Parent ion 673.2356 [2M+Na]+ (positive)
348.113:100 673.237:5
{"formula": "C18H16FN3O2", "instrument": "Bruker timsTOF Pro 2", "collision_energy": "20 eV", "ccs": "250.2"}
